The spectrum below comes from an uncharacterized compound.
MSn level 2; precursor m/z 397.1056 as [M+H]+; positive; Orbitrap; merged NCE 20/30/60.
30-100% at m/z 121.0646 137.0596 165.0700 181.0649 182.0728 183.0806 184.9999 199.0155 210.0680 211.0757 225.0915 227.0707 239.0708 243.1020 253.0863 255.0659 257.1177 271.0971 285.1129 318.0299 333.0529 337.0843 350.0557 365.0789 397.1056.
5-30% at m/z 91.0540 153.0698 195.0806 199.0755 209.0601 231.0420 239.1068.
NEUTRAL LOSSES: CH4O (methanol) to 365.0789
FORMULA: C18H21O8P
SMILES: COc1c(OC)cc(C=Cc2ccc(OC)c(OP(=O)(O)O)c2)cc1OC
NAME: Fosbretabulin
